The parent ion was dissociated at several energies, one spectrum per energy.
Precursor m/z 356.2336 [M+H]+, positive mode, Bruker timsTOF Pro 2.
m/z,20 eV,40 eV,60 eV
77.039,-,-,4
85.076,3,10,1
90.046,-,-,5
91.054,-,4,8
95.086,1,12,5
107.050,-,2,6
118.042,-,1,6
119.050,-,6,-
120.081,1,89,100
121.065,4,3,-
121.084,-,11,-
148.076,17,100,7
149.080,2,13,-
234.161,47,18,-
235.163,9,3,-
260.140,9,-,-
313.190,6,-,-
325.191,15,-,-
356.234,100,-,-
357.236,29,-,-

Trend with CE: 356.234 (C21H30N3O2+) dominant early, 120.081 (C8H10N+) dominant late.
FRAGMENTS: 325.191 C20H25N2O2+; 234.161 C13H20N3O+; 148.076 C9H10NO+; 120.081 C8H10N+; 95.086 C7H11+
FORMULA: C21H29N3O2
SMILES: CNC(=O)c1ccc(CN2CCN(C(=O)CC3CCC4CC34)CC2)cc1
NAME: 4-{[4-(2-{bicyclo[3.1.0]hexan-2-yl}acetyl)piperazin-1-yl]methyl}-N-methylbenzamide
